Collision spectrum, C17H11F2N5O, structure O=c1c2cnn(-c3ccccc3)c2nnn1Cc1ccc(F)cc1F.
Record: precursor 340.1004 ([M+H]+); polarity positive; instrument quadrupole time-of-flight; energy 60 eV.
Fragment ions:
101.020 9
107.030 7
127.036 100
Ion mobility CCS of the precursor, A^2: 174.1
